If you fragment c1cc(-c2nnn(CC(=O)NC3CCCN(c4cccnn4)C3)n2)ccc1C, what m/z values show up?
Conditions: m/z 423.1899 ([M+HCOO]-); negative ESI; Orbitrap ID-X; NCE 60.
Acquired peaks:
[41.9983,5] CNO-
[44.9980,62]
[102.0350,2]
[103.0553,3]
[116.0508,100]
[118.0664,2]
[131.0617,36] C8H7N2-
[159.0679,13] C8H7N4-
